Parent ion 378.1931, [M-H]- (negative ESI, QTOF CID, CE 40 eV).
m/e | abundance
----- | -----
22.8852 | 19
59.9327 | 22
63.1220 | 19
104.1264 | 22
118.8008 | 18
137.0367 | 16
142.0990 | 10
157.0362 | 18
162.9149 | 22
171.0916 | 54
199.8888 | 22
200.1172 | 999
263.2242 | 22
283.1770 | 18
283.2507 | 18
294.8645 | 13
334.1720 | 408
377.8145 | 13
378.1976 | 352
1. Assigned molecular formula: C21H25N5O2
2. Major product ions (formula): 171.0916 C11H11N2-
3. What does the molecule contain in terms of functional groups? amide, benzene ring, piperidine, imidazole, pyrazole
4. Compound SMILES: CC1Cc2c(C(=O)N3CCC(c4nc5ccccc5[nH]4)CC3)n[nH]c2C(C)O1
